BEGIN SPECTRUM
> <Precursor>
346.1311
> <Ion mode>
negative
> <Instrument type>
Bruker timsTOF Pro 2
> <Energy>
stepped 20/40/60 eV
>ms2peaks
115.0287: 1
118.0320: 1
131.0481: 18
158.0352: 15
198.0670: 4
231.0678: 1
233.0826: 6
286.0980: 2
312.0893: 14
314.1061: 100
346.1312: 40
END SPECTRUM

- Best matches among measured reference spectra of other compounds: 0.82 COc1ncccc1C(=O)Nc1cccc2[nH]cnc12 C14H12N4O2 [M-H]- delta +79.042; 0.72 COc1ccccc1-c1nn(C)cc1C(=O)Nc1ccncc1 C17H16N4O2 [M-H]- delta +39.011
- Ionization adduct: [M-H]-
- Neutral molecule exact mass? 347.1382
- Which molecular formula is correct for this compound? C19H17N5O2
- Precursor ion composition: C19H16N5O2-
- Formula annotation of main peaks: 314.1061 C18H12N5O-; 312.0893 C18H10N5O-; 158.0352 C8H4N3O-
- What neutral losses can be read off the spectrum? CH4O (methanol) to 314.1061
- Report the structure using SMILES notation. COc1ccccc1-c1nn(C)cc1C(=O)Nc1cccc2cn[nH]c12
